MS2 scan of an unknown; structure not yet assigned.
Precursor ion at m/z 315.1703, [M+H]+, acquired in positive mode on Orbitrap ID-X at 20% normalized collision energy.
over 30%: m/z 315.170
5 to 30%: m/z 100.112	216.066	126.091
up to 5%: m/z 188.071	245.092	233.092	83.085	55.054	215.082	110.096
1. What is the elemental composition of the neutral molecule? C18H22N2O3
2. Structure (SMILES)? COc1cccc(-c2cc(CC(=O)N3CCCCC3C)no2)c1
